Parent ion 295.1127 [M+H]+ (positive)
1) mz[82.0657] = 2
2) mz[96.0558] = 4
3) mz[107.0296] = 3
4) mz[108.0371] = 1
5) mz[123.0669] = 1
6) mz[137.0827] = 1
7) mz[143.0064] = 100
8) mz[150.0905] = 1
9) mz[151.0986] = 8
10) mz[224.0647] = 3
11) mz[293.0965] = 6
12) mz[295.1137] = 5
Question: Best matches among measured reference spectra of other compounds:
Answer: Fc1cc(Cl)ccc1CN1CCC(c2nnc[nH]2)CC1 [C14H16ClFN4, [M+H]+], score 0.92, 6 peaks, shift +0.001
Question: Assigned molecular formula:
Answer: C14H16ClFN4
Question: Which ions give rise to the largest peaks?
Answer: 224.0647 C12H12ClFN+; 151.0986 C7H11N4+; 143.0064 C7H5ClF+; 107.0296 C7H4F+; 96.0558 C4H6N3+
Question: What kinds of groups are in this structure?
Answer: tertiary amine; benzene ring; piperidine; aryl fluoride; aryl chloride
Question: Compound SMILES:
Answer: Fc1ccc(Cl)cc1CN1CCC(c2nnc[nH]2)CC1
Question: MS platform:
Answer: Bruker timsTOF Pro 2
Question: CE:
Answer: 40 eV
Question: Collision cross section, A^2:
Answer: 163.9
